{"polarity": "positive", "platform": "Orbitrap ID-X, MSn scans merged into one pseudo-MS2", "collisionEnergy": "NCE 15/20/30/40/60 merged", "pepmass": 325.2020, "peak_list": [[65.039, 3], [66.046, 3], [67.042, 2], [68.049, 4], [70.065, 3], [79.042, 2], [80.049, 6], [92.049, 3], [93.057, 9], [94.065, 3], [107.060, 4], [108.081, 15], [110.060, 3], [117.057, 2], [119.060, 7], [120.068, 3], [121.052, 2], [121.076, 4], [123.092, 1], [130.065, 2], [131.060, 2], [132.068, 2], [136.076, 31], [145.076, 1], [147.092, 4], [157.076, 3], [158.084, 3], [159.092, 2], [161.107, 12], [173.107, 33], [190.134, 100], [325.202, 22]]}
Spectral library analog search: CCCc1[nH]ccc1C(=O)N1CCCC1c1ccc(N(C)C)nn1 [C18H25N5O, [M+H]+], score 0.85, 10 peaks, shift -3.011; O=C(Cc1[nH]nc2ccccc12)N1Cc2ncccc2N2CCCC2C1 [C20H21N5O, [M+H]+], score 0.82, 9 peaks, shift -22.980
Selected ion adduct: [M+H]+
Proposed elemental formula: C19H24N4O
MS2 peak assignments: 190.134 C11H16N3+, 173.107 C11H13N2+, 161.107 C10H13N2+, 136.076 C8H10NO+, 119.060 C7H7N2+, 108.081 C7H10N+, 93.057 C6H7N+, 80.049 C5H6N+
SMILES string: CC(C)c1[nH]ccc1C(=O)N1Cc2ncccc2N2CCCC2C1
